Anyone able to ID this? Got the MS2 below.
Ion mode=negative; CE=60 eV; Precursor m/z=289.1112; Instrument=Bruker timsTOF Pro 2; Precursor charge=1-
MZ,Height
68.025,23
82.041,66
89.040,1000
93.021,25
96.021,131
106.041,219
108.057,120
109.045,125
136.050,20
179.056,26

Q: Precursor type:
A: [M-H]-
Q: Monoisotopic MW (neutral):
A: 290.1179
Q: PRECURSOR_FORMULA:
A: C14H14FN4O2-
Q: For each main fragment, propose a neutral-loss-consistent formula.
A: 109.045 C7H6F-, 108.057 C5H6N3-, 106.041 C5H4N3-, 96.021 C3H2N3O-, 89.040 C7H5-, 82.041 C3H4N3-
Q: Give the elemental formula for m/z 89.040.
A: C7H5-
Q: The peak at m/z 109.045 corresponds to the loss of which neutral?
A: C7H8N4O2
Q: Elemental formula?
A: C14H15FN4O2
Q: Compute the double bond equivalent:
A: 9
Q: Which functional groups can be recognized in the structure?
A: amide, benzene ring, aryl fluoride
Q: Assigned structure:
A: Cc1cccc(C(=O)NC2CCOC2c2ncn[nH]2)c1F
